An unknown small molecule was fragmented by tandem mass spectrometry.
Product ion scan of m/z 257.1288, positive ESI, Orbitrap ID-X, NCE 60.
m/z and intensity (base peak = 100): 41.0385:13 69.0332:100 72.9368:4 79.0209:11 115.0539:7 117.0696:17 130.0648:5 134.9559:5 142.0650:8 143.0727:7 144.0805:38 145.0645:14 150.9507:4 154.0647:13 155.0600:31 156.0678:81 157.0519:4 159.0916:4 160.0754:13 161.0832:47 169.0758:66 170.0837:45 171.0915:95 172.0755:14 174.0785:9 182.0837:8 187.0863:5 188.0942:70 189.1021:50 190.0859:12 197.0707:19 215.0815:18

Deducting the [M+H]+ adduct from the precursor gives 257.1288 - 1.0073 = 256.1215 Da.
How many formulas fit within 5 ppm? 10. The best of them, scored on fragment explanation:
C6H18FN6O2P +0.9 ppm, 71%
C15H16N2O2 +1.4 ppm, 97%
C12H17FN2O3 -3.1 ppm, 21%
C7H20N4O4S +3.9 ppm, 27%
C10H17ClN6 +4.7 ppm, 31%
Most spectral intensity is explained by C15H16N2O2; it sits at +1.4 ppm with RDBE 9.
Key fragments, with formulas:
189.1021 C11H13N2O+, loss of C4H4O
188.0942 C11H12N2O+, loss of C4H5O
171.0915 C11H11N2+, loss of C4H6O2
170.0837 C11H10N2+, loss of C4H7O2
169.0758 C11H9N2+, loss of C4H8O2
156.0678 C10H8N2+, loss of C5H9O2
155.0600 C10H7N2+, loss of C5H10O2
144.0805 C10H10N+, loss of C5H7NO2
69.0332 C4H5O+, loss of C11H12N2O
Structural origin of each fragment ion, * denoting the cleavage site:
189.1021 *Nc1cc2c(C)cc(=O)[nH]c2cc1C
188.0942 *Nc1cc2c(C)cc(=O)[nH]c2cc1C
69.0332 *C(=O)C1CC1
Note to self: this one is Cc1cc2[nH]c(=O)cc(C)c2cc1NC(=O)C1CC1, C15H16N2O2.
